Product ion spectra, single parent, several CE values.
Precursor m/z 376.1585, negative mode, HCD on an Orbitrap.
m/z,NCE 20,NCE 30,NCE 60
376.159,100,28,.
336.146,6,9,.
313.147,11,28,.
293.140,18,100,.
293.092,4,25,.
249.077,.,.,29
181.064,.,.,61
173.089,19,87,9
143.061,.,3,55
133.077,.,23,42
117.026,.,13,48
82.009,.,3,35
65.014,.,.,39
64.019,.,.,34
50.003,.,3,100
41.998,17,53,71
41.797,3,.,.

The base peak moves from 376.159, C18H20F2N5O2-, at the lowest energy to 50.003, C3N-, at the highest.
1. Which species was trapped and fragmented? [M-H]-
2. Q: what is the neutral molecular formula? C18H21F2N5O2
3. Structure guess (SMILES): CC(C)Cn1ncc(C(=O)Nc2ccc3c(c2)CCN3C(N)=O)c1C(F)F
